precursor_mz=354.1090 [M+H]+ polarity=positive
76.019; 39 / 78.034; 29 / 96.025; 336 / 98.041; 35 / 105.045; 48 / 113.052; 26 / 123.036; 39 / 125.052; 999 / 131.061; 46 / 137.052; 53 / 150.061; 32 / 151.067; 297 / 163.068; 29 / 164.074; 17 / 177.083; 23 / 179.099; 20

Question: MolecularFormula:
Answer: C16H17F2N3O2S
Question: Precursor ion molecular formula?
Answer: C16H18F2N3O2S+
Question: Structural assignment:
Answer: C1(NS(=O)(=O)c2ccc(F)cc2)CCN(c2ncccc2F)CC1
Question: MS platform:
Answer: Bruker timsTOF Pro 2
Question: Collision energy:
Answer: 60 eV
Question: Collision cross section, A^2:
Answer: 171.3
